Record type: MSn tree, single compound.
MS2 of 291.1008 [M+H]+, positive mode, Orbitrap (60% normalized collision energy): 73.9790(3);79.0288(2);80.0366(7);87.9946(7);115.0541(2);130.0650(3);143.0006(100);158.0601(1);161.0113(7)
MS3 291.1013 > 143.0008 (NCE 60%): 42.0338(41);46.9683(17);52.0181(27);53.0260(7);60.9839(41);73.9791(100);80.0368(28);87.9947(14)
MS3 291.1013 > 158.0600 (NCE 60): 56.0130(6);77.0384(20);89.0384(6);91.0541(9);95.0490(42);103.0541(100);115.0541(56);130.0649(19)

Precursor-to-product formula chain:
C14H16ClN4O+ -(C9H12N2)-> C5H4ClN2O+
C14H16ClN4O+ -(C4H8ClN3)-> C10H8NO+
Question: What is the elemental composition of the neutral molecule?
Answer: C14H15ClN4O
Question: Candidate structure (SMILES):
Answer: Cn1ncc(Cl)c1C(=O)NC1Cc2ccccc2C1N
